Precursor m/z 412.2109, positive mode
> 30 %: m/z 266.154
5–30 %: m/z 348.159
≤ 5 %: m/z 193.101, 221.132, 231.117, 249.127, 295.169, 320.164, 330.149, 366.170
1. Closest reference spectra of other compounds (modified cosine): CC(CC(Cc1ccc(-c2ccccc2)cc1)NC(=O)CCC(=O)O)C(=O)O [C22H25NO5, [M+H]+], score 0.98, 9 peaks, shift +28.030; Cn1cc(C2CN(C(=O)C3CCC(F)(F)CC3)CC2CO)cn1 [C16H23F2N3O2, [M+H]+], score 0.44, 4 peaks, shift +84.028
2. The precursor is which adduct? [M+H]+
3. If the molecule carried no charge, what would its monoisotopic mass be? 411.2046
4. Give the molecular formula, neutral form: C24H29NO5
5. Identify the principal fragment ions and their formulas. 348.159 C22H22NO3+, 266.154 C18H20NO+, 249.127 C18H17O+, 221.132 C17H17+, 193.101 C15H13+
6. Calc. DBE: 11
7. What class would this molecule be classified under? Biphenyls and derivatives
8. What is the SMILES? CCOC(=O)C(C)CC(Cc1ccc(-c2ccccc2)cc1)NC(=O)CCC(=O)O
9. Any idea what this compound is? Sacubitril
10. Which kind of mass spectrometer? Orbitrap ID-X
11. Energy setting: NCE 20
